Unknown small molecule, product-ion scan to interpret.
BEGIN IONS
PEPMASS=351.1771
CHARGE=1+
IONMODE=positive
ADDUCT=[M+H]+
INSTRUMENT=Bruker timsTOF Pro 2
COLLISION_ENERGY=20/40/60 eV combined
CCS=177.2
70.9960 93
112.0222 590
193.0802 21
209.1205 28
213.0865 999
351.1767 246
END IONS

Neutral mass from [M+H]+: 351.1771 - 1.0073 = 350.1698 Da.
Elemental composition C16H23FN6S (+2.7 ppm, RDBE 8), picked from 47 formulas within 10 ppm.
Identify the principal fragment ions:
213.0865 C10H14FN2S+, loss of C6H10N4
112.0222 C5H6NS+, loss of C11H18FN5
Spectrum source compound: Cc1nc(CN2CC(F)CC2CN(C)Cc2nccc(N)n2)cs1, C16H23FN6S.
